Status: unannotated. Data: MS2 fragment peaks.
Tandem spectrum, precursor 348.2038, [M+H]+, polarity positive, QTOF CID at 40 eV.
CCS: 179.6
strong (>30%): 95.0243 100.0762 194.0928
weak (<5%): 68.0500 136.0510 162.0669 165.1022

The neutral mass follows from [M+H]+ as 348.2038 - 1.0073 = 347.1965 Da.
For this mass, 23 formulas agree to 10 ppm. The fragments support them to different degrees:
C17H25N5O3 +2.3 ppm, 100%
C15H27F2N5S +2.9 ppm, 98%
C12H26ClN9O +4.7 ppm, 98%
C11H26N9O2P +5.2 ppm, 98%
C12H23F2N9O -8.2 ppm, 98%
Coverage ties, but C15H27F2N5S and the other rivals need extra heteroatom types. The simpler C17H25N5O3 is right (+2.3 ppm; RDBE 8).
Key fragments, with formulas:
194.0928 C9H12N3O2+, loss of C8H14N2O
162.0669 C8H8N3O+, loss of C9H18N2O2
100.0762 C5H10NO+, loss of C12H16N4O2
95.0243 C4H3N2O+, loss of C13H23N3O2
68.0500 C4H6N+, loss of C13H20N4O3
For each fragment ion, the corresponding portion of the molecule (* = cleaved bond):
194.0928 *C1CC(OC)CN1C(=O)c1ccnn1*
100.0762 *C1CC(OC)CN1*
Structure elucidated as CCC(CC)n1nccc1C(=O)N1CC(OC)CC1c1nc(C)no1; its formula is C17H25N5O3.
